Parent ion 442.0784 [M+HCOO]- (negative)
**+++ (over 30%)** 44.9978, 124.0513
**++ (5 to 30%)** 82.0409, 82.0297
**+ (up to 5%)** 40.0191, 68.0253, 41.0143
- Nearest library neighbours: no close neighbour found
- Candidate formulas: C18H15ClF3N3O2 (-0.7 ppm), C16H26Cl2NO2PS (+0.8 ppm), C15H20N5O2PS2 (+1.5 ppm), C13H12F5N5O4 (-1.9 ppm); 94 CHNOPSFCl formulas within 5 ppm
- Formula: C18H15ClF3N3O2
- Which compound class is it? Diphenylethers
- What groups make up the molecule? alcohol, benzene ring, trifluoromethyl, aryl chloride
- What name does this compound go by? Mefentrifluconazole
- Give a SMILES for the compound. CC(O)(Cn1cncn1)c1ccc(Oc2ccc(Cl)cc2)cc1C(F)(F)F
- Instrument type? Orbitrap ID-X, MSn scans merged into one pseudo-MS2
- CE: NCE 15/20/40/60 merged
